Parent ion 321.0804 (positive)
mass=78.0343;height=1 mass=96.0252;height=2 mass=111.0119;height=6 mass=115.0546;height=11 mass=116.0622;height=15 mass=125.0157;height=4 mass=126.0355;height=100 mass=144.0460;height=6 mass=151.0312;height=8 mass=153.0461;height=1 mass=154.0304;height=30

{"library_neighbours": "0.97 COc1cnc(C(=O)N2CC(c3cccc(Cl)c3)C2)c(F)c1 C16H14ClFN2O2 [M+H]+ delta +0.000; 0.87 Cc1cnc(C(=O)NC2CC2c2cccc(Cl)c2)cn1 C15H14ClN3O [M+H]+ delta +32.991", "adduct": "[M+H]+", "neutral_mass": "320.0728", "candidate_formulas": "C8H16Cl2F2N6O (+0.2 ppm), C16H14ClFN2O2 (+1.1 ppm), C13H12N4O6 (-8.0 ppm), C7H15F3N6OS2 (+9.5 ppm); 75 CHNOPSFCl formulas within 10 ppm", "formula": "C16H14ClFN2O2", "fragments": "154.0304 C7H5FNO2+, 151.0312 C9H8Cl+, 126.0355 C6H5FNO+, 125.0157 C7H6Cl+, 116.0622 C9H8+, 115.0546 C9H7+", "smiles": "COc1cnc(C(=O)N2CC(c3ccc(Cl)cc3)C2)c(F)c1", "name": "2-[3-(4-chlorophenyl)azetidine-1-carbonyl]-3-fluoro-5-methoxypyridine", "instrument": "Bruker timsTOF Pro 2", "collision_energy": "40 eV", "ccs": "173.0"}
